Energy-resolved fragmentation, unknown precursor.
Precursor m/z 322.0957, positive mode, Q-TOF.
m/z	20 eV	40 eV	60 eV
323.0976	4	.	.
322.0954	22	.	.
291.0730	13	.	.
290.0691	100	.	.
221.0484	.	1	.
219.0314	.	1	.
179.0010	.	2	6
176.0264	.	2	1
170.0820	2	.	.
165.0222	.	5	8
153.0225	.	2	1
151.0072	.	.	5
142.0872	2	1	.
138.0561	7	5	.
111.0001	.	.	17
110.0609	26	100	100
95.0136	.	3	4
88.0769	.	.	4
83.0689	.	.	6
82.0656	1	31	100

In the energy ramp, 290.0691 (C14H13ClN3O2+) starts as the base peak and 110.0609 (C6H8NO+) ends as it.
{"adduct": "[M+H]+", "fragments": "290.0691 C14H13ClN3O2+, 111.0001 C6H4Cl+, 110.0609 C6H8NO+, 82.0656 C5H8N+", "formula": "C15H16ClN3O3", "smiles": "c1(-c2ccccc2Cl)noc(C2CC(=O)N(CCOC)C2)n1"}
